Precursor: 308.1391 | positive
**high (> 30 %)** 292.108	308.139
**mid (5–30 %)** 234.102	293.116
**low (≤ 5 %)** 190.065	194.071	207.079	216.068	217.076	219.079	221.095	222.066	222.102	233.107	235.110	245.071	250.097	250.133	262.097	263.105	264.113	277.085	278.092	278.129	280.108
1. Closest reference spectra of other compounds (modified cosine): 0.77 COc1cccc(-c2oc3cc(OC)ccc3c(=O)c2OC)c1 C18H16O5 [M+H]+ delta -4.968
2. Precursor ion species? [M+H]+
3. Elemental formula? C18H17N3O2
4. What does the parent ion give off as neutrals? CH3 (a methyl radical) to 293.116
5. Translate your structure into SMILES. c12c(nc(N)c(C#N)c1-c1ccc3c(c1)OCO3)C(C)CCC2
6. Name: 2-amino-4-(1,3-benzodioxol-5-yl)-8-methyl-5,6,7,8-tetrahydro-3-quinolinecarbonitrile
7. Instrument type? Orbitrap ID-X, MSn scans merged into one pseudo-MS2
8. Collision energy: stepped or merged NCE 15/20/40/60
